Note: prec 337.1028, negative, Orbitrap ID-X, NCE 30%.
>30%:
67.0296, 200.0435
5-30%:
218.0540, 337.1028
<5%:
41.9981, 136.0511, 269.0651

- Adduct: [M-H]-
- Neutral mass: 338.1103
- Which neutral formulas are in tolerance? C14H13F3N6O (-0.6 ppm), C27H14 (+1.6 ppm), C11H22F4N2OS2 (-2.6 ppm), C10H22Cl2F2N4O2 (+3.8 ppm), C11H14F4N6O2 (-4.0 ppm); 40 CHNOPSFCl formulas within 5 ppm
- So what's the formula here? C14H13F3N6O
- For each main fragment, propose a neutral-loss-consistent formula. 200.0435 C8H5F3N3-; 136.0511 C6H6N3O-; 67.0296 C3H3N2-
- Do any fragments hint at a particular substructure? 41.9981 = cyanate
- Translate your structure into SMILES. Cn1nc(C(F)(F)F)c2cc(C(=O)NCCn3cccn3)cnc21
